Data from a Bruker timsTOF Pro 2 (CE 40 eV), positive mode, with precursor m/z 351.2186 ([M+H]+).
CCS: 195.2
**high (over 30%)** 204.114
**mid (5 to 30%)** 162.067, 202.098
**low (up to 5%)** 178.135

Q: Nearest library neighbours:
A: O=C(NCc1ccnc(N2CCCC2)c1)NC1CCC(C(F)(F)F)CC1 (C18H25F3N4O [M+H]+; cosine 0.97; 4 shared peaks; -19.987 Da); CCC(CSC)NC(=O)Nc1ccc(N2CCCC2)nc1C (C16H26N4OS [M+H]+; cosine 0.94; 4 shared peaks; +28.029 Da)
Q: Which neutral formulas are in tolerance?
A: C18H27FN4O2 (-1.4 ppm), C21H26N4O (+1.9 ppm), C20H31ClN2O (-3.3 ppm), C15H31ClN4O3 (+8.2 ppm), C21H31FOS (+9.6 ppm); 27 CHNOPSFCl formulas within 10 ppm
Q: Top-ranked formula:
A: C21H26N4O
Q: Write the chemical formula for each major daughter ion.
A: 204.114 C11H14N3O+; 202.098 C11H12N3O+; 178.135 C10H16N3+; 162.067 C8H8N3O+
Q: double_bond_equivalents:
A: 11
Q: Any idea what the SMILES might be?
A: Cc1nc(N2CCCC2)ccc1NC(=O)NC1(C)Cc2ccccc2C1
